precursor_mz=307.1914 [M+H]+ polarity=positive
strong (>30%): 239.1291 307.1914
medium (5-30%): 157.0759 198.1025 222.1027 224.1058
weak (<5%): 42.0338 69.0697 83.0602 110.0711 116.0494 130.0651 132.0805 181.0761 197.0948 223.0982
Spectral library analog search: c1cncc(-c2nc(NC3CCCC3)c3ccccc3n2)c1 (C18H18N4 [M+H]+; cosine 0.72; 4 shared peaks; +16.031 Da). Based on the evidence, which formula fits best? C19H22N4. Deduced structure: Cc1cc(NC2CCCC2)n2nc(C)c(-c3ccccc3)c2n1. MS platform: Orbitrap ID-X. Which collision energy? NCE 20/45/60 merged.
